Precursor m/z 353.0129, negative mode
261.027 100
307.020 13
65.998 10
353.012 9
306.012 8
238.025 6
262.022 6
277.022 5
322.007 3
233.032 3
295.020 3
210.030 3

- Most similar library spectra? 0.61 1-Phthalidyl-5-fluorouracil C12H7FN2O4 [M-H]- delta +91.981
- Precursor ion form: [M-H]-
- Exact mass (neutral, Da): 354.0212
- Possible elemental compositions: C10H18Cl2FO6P (-0.1 ppm), C9H10ClF2N6O3P (-1.9 ppm), C13H8ClF5N2O2 (+2.1 ppm), C13H5F3N4O5 (-2.9 ppm), C12H11N4O5PS (+4.0 ppm); 78 CHNOPSFCl formulas within 5 ppm
- Molecular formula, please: C13H5F3N4O5
- Assign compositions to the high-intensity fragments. 307.020 C13H4F3N3O3-; 306.012 C13H3F3N3O3-; 261.027 C13H4F3N2O-
- Structure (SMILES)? c1c(-c2[nH]c(=O)c(C#N)c(C(F)(F)F)c2[N+](=O)[O-])cccc1[N+](=O)[O-]
- Name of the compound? SynuClean-D
- Instrument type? Orbitrap ID-X
- CE: NCE 45
